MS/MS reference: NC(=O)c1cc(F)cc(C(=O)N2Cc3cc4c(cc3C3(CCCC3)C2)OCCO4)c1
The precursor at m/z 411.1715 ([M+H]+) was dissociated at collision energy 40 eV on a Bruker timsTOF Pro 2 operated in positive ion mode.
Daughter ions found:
intense [above 30% of base peak]: 149.061. moderate [5-30%]: 166.031. faint [below 5%]: 187.077 / 229.124.
Ion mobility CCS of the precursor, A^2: 201.8
